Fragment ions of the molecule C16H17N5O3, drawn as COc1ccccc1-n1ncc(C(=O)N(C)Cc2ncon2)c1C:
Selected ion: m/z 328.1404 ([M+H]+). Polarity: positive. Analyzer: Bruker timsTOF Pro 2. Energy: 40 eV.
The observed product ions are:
144.068[0.026](C9H8N2+)  146.061[0.023]  148.076[0.093]  172.064[0.151]  174.079[0.025](C8H8N5+)  183.056[0.053](C11H7N2O+)  187.087[0.035](C11H11N2O+)  189.103[0.060](C11H13N2O+)  200.059[0.416](C9H6N5O+)  215.082[1.000](C12H11N2O2+)
Collision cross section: 176.0
